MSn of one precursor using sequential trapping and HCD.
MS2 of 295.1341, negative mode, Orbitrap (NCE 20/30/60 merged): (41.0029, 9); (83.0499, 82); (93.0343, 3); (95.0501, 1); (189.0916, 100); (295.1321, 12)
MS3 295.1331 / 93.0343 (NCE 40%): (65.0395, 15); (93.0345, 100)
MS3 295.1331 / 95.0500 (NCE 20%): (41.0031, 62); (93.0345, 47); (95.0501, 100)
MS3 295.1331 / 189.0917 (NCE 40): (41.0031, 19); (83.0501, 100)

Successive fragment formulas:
C19H19O3-, minus C13H14O2 gives C6H5O-
C19H19O3-, minus C13H12O2 gives C6H7O-
C19H19O3-, minus C7H6O gives C12H13O2-
Which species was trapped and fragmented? [M-H]-
Proposed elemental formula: C19H20O3
npclassifier: Shikimates and Phenylpropanoids > Diarylheptanoids
Give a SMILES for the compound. O=C(C=CCCc1ccc(O)cc1)CCc1ccc(O)cc1
Which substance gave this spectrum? Platyphyllenone
